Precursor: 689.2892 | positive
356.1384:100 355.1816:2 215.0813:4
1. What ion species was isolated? [2M+Na]+
2. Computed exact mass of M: 333.1489
3. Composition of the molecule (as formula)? C17H20FN3O3
4. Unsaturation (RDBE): 9
5. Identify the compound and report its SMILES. Cc1nc(C(C)(C)C)[nH]c(=O)c1C(=O)NCc1ccc(O)c(F)c1
6. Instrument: Bruker timsTOF Pro 2
7. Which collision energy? 20/40/60 eV combined
8. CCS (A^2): 261.8
